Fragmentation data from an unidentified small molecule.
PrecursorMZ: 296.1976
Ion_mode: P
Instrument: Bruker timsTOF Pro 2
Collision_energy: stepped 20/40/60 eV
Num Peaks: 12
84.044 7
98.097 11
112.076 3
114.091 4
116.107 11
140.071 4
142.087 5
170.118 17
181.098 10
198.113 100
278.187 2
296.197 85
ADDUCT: [M+H]+
NEUTRAL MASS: 295.1896
PRECURSOR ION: C15H26N3O3+
FORMULA: C15H25N3O3
RDBE: 5
NAME: 3-(3-tert-butyl-1,2,4-oxadiazol-5-yl)-1-(2,6-dimethylmorpholin-4-yl)propan-1-one
SMILES: CC1CN(C(=O)CCc2nc(C(C)(C)C)no2)CC(C)O1
